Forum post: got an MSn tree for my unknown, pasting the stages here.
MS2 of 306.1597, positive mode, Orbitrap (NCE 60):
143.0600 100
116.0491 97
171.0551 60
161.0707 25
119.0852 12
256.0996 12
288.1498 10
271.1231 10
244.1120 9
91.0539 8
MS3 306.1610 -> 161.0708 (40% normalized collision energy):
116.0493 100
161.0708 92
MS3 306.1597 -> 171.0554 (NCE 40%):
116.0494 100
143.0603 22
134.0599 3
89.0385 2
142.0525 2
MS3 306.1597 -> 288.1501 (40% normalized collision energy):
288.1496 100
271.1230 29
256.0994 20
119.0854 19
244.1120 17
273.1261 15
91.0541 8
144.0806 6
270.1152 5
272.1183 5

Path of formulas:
C19H20N3O+ -(C9H13N)-> C10H7N2O+
C19H20N3O+ -(H2O)-> C19H18N3+
Adduct	[M+H]+
Formula	C19H19N3O
Name	2-amino-N-(2,4,6-trimethylphenyl)quinoline-3-carboxamide
Smiles	Cc1cc(C)c(NC(=O)c2cc3ccccc3nc2N)c(C)c1
